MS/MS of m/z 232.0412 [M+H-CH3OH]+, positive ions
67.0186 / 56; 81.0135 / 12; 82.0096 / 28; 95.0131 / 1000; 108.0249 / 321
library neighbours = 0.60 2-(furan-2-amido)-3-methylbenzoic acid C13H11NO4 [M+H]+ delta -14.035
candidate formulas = C8H13F4NO2S (-0.7 ppm), C8H14ClN5OS (-2.4 ppm), C13H10FNO4 (+2.9 ppm); 27 CHNOPSFCl formulas within 10 ppm
formula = C13H10FNO4
smiles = COC(=O)c1ccc(F)cc1NC(=O)c1ccoc1
instrument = Bruker timsTOF Pro 2
collision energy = 60 eV
ccs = 142.7
